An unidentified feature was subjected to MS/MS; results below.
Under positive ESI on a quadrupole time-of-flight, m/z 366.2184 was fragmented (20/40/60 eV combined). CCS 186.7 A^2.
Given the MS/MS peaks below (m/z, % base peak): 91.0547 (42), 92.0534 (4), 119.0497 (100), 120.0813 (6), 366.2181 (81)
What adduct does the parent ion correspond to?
[M+H]+
What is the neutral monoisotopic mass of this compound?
365.2103
Formula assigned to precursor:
C22H28N3O2+
Fragmentation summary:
120.0813 C8H10N+, 119.0497 C8H7O+, 91.0547 C7H7+
Assignment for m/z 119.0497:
C8H7O+
To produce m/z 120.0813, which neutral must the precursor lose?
C14H18N2O2
Which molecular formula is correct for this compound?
C22H27N3O2
Number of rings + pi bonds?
11
Functional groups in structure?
amide, benzene ring, pyridine, piperidine
Proposed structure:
c1cc(C(=O)N2CCC(NC(=O)C(C)(C)c3cccnc3)CC2)ccc1C
